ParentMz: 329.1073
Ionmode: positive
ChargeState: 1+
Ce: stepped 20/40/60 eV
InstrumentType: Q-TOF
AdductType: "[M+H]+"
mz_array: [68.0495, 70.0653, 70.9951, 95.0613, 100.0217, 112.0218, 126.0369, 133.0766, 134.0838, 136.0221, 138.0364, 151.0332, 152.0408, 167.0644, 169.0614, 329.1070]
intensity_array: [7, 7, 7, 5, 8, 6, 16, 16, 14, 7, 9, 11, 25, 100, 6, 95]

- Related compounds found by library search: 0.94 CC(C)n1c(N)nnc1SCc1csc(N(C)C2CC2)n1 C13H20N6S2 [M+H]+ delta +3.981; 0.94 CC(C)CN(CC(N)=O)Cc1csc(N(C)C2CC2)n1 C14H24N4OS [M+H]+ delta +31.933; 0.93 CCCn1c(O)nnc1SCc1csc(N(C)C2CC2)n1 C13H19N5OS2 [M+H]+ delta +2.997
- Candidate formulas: C16H16N4O2S (+1.9 ppm), C12H24O6S2 (-4.3 ppm), C13H22F2O3S2 (+6.6 ppm), C13H26ClO3PS (-8.7 ppm); 72 CHNOPSFCl formulas within 10 ppm
- Based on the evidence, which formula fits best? C16H16N4O2S
- Assign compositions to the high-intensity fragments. 167.0644 C8H11N2S+, 152.0408 C7H8N2S+, 151.0332 C7H7N2S+, 138.0364 C7H8NS+, 133.0766 C8H9N2+
- Which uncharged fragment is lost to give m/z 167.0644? C8H6N2O2
- Identify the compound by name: 4-({2-[cyclopropyl(methyl)amino]-1,3-thiazol-4-yl}methyl)-3-phenyl-4,5-dihydro-1,2,4-oxadiazol-5-one
- What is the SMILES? CN(c1nc(Cn2c(-c3ccccc3)noc2=O)cs1)C1CC1
